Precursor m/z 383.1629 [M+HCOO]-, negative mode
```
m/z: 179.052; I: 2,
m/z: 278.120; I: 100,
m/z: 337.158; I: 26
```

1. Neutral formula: C17H23FN2O4
2. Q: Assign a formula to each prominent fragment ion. 337.158 C17H22FN2O4-; 278.120 C15H17FNO3-
3. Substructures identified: amide, alcohol, methoxy, benzene ring, piperidine, aryl fluoride
4. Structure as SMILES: COc1ccc(CCC(=O)N2CCCC(O)(CC(N)=O)C2)cc1F
5. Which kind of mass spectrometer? Bruker timsTOF Pro 2
6. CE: 20 eV
7. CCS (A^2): 187.5
